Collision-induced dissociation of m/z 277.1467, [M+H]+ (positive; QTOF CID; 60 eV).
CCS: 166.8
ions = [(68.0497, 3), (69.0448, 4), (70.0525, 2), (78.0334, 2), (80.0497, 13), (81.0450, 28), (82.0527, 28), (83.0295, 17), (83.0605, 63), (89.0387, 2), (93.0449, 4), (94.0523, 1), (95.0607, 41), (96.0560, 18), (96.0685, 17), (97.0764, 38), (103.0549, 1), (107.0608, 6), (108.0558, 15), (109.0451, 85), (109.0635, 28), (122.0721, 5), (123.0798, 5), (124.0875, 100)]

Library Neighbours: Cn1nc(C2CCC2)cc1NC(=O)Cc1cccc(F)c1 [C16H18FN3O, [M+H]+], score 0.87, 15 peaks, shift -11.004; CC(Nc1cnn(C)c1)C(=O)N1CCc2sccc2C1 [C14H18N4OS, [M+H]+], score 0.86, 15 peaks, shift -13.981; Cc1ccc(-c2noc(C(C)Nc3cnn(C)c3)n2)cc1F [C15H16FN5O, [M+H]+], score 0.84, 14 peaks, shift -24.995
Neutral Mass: 276.1386
Formula: C14H17FN4O
Groups: amide; benzene ring; pyrazole; aryl fluoride
Smiles: CC(Nc1cnn(C)c1)C(=O)NCc1ccccc1F
